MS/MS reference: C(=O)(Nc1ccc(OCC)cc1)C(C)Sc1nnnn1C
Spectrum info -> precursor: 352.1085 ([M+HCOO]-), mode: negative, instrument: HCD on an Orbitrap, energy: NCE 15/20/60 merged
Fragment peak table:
> 306.102 999 <C13H16N5O2S->,
> 115.008 981 <C2H3N4S->,
> 42.009 303,
> 218.104 171,
> 44.998 24,
> 55.030 20
